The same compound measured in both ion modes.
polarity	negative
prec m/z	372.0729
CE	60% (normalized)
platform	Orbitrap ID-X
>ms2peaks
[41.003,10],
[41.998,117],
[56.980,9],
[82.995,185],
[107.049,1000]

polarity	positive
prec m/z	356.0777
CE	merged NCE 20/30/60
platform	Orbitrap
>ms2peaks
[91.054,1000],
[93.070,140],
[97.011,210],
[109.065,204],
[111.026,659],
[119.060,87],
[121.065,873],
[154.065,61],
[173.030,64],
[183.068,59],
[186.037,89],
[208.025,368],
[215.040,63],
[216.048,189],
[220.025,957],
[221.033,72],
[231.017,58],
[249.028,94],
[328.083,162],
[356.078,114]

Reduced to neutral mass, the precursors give 373.0802 from 372.0729 as [M-H]-, 373.0810 from 356.0777 as [M+H-H2O]+.
Formula: C19H19NO3S2
Fragments: from the [M-H]- precursor, 41.998 CNO-
Smiles: Cc1ccccc1OCC(=O)NCC(O)(c1cccs1)c1cccs1
